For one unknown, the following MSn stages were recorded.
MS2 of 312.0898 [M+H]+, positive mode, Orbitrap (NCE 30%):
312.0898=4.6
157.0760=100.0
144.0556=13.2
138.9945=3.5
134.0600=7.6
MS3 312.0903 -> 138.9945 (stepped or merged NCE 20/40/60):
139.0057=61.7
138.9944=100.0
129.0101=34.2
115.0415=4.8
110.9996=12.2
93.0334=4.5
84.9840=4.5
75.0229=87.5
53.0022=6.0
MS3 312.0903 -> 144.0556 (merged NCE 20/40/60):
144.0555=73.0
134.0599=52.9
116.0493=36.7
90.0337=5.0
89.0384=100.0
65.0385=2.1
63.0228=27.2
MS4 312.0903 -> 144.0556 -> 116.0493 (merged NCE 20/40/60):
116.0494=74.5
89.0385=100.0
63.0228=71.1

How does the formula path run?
C17H15ClN3O+ -(C10H11N3)-> C7H4ClO+
Formula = C17H14ClN3O
Smiles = CC(=NNC(=O)c1ccc(Cl)cc1)c1ccc2[nH]ccc2c1
